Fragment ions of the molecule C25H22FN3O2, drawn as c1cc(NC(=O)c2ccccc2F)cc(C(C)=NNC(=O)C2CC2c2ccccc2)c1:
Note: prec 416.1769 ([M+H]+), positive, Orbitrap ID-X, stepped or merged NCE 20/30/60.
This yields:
"MZ","Height"
"416.1773","54"
"272.1196","100"
"257.1084","7"
"255.0928","49"
"214.0662","17"
"155.0601","28"
"145.0645","82"
"134.0598","8"
"123.0238","85"
"117.0696","48"
"115.0540","20"
"65.0383","5"
